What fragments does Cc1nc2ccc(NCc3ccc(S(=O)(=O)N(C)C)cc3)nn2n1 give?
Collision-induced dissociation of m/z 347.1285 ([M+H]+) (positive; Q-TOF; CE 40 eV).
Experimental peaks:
mz,intensity
347.1293,4
239.1170,100
238.1092,28
169.0759,4
168.0687,2
160.0624,3
149.0700,5
142.0655,3
135.0669,9
134.0968,3
131.0734,5
91.0545,2
90.0463,3
89.0392,5
